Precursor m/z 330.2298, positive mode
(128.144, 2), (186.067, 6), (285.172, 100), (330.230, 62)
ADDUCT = [M+H]+
FORMULA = C18H27N5O
PRECURSOR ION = C18H28N5O+
FRAGMENTS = 285.172 C16H21N4O+; 186.067 C10H8N3O+
NEUTRAL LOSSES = C2H7N (dimethylamine or ethylamine) to 285.172
GROUPS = amide; tertiary amine; pyridine; pyrazole
SMILES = CC(C)CC(CN(C)C)NC(=O)c1cn(C)nc1-c1ccncc1
NAME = N-[(2S)-1-(dimethylamino)-4-methylpentan-2-yl]-1-methyl-3-(pyridin-4-yl)-1H-pyrazole-4-carboxamide
INSTRUMENT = Bruker timsTOF Pro 2
COLLISION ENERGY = 20 eV
CCS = 181.8
